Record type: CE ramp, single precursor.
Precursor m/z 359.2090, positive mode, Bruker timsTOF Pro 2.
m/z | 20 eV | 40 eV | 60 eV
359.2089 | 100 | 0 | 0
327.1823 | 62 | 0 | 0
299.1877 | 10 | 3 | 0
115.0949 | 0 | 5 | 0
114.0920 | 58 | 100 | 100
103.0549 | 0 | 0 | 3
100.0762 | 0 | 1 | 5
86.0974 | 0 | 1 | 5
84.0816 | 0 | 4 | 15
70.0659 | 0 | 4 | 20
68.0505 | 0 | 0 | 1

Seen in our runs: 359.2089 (C19H27N4O3+) tops the low-energy scan, 114.0920 (C6H12NO+) tops the high-energy scan.
{"adduct": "[M+H]+", "formula": "C19H26N4O3", "smiles": "COC(C)(C(=O)Nc1cnn(CCN2CCOCC2)c1)c1ccccc1"}
